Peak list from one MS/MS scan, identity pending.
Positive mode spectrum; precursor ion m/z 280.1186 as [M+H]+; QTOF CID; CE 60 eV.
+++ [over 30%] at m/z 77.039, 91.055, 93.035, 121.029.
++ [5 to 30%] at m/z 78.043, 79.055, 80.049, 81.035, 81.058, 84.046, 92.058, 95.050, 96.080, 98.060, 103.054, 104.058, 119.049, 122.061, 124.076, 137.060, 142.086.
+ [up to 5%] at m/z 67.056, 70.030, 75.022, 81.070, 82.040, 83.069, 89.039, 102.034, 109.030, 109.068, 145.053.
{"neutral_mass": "279.1107", "precursor_ion": "C14H18NO5+", "fragments": "124.076 C7H10NO+; 122.061 C7H8NO+; 121.029 C7H5O2+; 98.060 C5H8NO+; 93.035 C6H5O+; 91.055 C7H7+; 80.049 C5H6N+; 77.039 C6H5+", "diagnostic_ions": "77.039 = phenyl", "formula": "C14H17NO5", "rdbe": "7", "groups": "carboxylic acid; amide; alcohol; benzene ring", "smiles": "O=C(O)c1ccc(OCCNC(=O)C2CC(O)C2)cc1"}
